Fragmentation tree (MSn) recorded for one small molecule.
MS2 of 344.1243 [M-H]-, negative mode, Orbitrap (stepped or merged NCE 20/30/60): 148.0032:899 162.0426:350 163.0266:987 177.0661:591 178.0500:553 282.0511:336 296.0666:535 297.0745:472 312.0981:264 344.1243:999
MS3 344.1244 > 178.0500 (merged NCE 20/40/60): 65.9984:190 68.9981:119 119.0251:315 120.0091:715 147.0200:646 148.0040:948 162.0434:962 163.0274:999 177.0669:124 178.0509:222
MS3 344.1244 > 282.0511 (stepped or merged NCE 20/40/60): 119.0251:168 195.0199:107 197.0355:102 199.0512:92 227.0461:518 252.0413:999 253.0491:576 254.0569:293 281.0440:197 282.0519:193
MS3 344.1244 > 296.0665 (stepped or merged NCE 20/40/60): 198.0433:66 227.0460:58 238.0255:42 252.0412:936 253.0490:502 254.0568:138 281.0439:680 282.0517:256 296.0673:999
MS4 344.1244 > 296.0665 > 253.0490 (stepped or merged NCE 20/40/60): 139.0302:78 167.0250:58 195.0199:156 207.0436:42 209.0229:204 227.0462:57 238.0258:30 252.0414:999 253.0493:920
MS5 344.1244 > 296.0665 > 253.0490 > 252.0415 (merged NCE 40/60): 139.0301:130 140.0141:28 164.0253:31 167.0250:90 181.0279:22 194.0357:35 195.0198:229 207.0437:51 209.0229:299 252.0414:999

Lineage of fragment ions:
C17H18N3O5- -(C8H10N2O2)-> C9H8NO3-
C17H18N3O5- -(C2H8O)-> C15H10N3O4-
Formula: C17H19N3O5
Smiles: COc1cc(OC)c(OC)cc1C=NNC(=O)c1ccc(=O)n(C)c1
